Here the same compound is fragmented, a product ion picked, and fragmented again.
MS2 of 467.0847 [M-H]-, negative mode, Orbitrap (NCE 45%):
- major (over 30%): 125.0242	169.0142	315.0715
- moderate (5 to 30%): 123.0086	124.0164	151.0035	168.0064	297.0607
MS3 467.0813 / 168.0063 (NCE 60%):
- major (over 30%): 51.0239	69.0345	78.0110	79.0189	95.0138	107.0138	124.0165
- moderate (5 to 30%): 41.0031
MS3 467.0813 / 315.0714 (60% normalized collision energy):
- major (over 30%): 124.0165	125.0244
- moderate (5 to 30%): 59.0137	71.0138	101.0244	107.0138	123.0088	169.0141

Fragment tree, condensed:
C20H19O13-, minus C13H15O8 gives C7H4O5-
C20H19O13-, minus C7H4O4 gives C13H15O9-
- Elemental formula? C20H20O13
- What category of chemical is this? Benzenoids > Benzene and substituted derivatives > Benzoic acids and derivatives
- Which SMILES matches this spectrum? O=C(OCC1OCC(OC(=O)c2cc(O)c(O)c(O)c2)C(O)C1O)c1cc(O)c(O)c(O)c1
- Record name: Ginnalin a
